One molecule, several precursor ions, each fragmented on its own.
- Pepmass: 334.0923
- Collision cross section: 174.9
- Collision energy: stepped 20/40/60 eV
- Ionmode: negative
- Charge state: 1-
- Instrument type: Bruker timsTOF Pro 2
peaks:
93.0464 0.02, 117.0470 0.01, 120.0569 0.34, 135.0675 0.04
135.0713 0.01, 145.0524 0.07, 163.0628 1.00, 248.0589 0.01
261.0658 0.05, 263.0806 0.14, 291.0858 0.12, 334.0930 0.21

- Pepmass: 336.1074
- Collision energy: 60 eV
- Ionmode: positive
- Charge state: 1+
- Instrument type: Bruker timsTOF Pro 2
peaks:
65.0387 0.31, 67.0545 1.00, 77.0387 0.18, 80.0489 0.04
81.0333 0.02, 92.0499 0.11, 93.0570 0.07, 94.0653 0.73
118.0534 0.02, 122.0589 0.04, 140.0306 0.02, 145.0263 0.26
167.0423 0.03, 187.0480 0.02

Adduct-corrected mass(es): 335.0996 from 334.0923 as [M-H]-; 335.1001 from 336.1074 as [M+H]+.
Q: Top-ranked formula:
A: C15H12F3N5O
Q: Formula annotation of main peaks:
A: from the [M+H]+ precursor, 145.0263 C7H4F3+, 77.0387 C6H5+
Q: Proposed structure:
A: FC(F)(F)c1cccc(-c2noc(C3CCCc4[nH]nnc43)n2)c1
